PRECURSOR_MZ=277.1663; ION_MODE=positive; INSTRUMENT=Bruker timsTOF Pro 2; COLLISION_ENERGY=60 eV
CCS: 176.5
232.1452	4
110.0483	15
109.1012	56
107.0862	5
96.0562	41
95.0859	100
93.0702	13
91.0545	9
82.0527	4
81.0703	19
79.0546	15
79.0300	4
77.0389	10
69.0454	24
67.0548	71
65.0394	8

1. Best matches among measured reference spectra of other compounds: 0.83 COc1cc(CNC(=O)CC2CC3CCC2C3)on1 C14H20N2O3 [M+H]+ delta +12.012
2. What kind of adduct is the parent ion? [M+H]+
3. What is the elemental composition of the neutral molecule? C14H20N4O2
4. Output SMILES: NC(=O)Cn1cc(NC(=O)CC2CC3CCC2C3)cn1
